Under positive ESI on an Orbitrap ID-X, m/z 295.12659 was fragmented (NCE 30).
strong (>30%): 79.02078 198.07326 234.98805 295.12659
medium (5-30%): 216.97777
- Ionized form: [M+Na]+
- Formula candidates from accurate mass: C12H20N2O5 (+0.5 ppm), C13H24N2S2 (-2.7 ppm), C9H21FN2O6 (-3.7 ppm), C7H21ClN6O3 (+3.7 ppm); 9 CHNOPSFCl formulas within 5 ppm
- Formula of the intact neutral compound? C12H20N2O5
- Output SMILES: COC(=O)NC(C(=O)N1CCCC1C(=O)O)C(C)C
